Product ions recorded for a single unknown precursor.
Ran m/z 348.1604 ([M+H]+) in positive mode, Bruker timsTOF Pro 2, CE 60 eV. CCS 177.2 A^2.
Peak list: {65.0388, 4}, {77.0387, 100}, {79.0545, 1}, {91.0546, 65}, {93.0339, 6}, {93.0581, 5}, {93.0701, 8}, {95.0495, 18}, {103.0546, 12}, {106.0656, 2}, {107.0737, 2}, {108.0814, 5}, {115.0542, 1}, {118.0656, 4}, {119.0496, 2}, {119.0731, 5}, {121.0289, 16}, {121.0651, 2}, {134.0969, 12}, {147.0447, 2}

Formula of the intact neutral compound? C22H21NO3. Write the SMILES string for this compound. Cc1ccccc1NC(=O)c1ccccc1OCCOc1ccccc1. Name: N-(2-methylphenyl)-2-(2-phenoxyethoxy)benzamide.
